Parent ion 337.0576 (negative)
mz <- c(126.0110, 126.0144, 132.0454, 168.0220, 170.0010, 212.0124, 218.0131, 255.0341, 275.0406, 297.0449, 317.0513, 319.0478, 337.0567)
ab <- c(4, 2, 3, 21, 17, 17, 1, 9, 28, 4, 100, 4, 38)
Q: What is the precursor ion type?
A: [M-H]-
Q: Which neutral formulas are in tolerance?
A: C8H20ClN2O8P (+0.9 ppm), C15H18Cl2F2O2 (-0.9 ppm), C13H14ClF3N2O3 (+1.1 ppm), C11H16ClFN4O3S (+9.8 ppm); 107 CHNOPSFCl formulas within 10 ppm
Q: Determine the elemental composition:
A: C13H14ClF3N2O3
Q: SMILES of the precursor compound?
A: c1(Cl)ccc(NC(C)=O)cc1C(=O)N(CCO)CC(F)(F)F
Q: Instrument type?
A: Bruker timsTOF Pro 2
Q: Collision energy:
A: 20/40/60 eV combined
Q: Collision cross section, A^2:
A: 163.8
